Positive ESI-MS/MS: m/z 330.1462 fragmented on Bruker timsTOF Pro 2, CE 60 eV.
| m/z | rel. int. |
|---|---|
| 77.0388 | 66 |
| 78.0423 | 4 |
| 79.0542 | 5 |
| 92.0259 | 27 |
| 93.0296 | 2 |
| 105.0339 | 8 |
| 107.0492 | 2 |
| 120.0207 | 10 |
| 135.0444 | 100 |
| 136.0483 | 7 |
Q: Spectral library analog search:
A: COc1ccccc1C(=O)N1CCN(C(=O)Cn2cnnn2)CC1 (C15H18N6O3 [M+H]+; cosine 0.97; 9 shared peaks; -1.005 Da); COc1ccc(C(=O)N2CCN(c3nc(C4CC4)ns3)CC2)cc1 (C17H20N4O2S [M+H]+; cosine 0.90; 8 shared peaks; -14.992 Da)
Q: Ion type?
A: [M+H]+
Q: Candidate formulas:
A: C9H21ClFN7O3 (+3.3 ppm), C17H19N3O4 (+4.2 ppm), C17H20ClN5 (-5.5 ppm); 45 CHNOPSFCl formulas within 10 ppm
Q: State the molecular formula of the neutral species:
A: C17H19N3O4
Q: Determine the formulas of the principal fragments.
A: 135.0444 C8H7O2+, 120.0207 C5H2N3O+, 105.0339 C7H5O+, 92.0259 C4H2N3+, 79.0542 C6H7+, 77.0388 C6H5+
Q: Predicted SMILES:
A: COc1ccccc1C(=O)N1CCCCC1c1[nH]ncc1C(=O)O
